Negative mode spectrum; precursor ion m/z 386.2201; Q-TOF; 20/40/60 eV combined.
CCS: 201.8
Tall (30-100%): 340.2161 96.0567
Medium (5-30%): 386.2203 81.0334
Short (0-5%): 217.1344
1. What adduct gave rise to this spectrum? [M+HCOO]-
2. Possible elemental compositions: C19H27N5O (+1.0 ppm), C16H28FN5O2 (-2.4 ppm), C18H31NO5 (+4.9 ppm), C12H32N5O4P (+7.9 ppm), C19H32FNOS (+8.9 ppm); 19 CHNOPSFCl formulas within 10 ppm
3. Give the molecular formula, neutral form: C19H27N5O
4. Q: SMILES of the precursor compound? CCc1nncn1CCNC(=O)NC(C)c1ccc2c(c1)CCCC2
